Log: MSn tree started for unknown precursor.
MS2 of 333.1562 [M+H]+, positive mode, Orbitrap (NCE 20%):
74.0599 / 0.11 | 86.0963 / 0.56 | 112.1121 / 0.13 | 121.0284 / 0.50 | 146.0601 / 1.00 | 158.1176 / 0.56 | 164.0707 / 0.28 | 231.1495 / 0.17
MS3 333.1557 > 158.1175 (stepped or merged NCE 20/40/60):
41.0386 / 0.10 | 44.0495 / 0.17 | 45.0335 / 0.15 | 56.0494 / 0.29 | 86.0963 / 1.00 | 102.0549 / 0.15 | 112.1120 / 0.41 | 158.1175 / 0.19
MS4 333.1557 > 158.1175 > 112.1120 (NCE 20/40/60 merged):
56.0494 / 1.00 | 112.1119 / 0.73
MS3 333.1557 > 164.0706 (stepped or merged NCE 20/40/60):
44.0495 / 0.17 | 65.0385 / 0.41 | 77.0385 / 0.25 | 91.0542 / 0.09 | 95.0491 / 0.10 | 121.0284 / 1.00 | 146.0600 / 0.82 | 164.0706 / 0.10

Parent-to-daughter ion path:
C16H21N4O4+ -(C8H5N3O2)-> C8H16NO2+ -(CH2O2)-> C7H14N+
FORMULA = C16H20N4O4
SMILES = CC(C)CC(NC(=O)C(C)n1nnc2ccccc2c1=O)C(=O)O
